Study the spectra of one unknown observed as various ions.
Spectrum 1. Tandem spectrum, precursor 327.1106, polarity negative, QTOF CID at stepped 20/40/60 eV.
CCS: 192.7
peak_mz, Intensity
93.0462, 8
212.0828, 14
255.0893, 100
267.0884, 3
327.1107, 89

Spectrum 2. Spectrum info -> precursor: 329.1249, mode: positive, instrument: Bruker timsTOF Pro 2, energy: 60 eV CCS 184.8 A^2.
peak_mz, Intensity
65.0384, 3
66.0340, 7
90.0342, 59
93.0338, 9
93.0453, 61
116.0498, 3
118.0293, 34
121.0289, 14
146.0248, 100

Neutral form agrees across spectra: 328.1179 from 327.1106 as [M-H]-, 328.1176 from 329.1249 as [M+H]+.
Which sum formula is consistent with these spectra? C16H16N4O4
Which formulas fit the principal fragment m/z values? from the [M-H]- precursor, 267.0884 C14H11N4O2-; 255.0893 C13H11N4O2-; 212.0828 C12H10N3O-; 93.0462 C5H5N2-
What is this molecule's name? 3-{[4-(2-methylpyrimidine-4-amido)phenyl]formamido}propanoic acid
Which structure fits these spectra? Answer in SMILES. Cc1nccc(C(=O)Nc2ccc(C(=O)NCCC(=O)O)cc2)n1
